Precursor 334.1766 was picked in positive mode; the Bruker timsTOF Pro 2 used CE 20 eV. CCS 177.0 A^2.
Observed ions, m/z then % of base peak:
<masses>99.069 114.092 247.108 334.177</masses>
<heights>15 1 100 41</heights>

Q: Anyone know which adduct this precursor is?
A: [M+H]+
Q: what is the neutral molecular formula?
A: C17H23N3O4
Q: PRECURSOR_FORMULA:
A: C17H24N3O4+
Q: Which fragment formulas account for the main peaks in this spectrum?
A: 247.108 C13H15N2O3+; 99.069 C5H9NO+
Q: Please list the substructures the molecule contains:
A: amide, methoxy, tertiary amine, nitrile, benzene ring, morpholine
Q: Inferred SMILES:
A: COc1cc(C#N)ccc1OCC(=O)N(C)CCN1CCOCC1
